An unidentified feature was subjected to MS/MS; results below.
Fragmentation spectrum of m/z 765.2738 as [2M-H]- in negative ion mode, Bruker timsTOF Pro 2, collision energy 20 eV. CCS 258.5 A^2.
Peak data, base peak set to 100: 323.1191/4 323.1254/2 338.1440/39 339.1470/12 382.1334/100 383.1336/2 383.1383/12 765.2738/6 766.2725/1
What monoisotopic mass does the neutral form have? 383.1403
Composition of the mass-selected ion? C36H49N2O12S2-
Assign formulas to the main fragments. 382.1334 C18H24NO6S-, 338.1440 C17H24NO4S-
m/z 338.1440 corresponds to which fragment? C17H24NO4S-
Anyone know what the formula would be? C18H25NO6S
Anyone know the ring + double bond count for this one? 7
functional_groups: carboxylic acid; methoxy; sulfonamide; benzene ring; piperidine
Proposed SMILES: COc1ccc(CC(=O)O)cc1S(=O)(=O)N1CCC2(CCOCC2)CC1
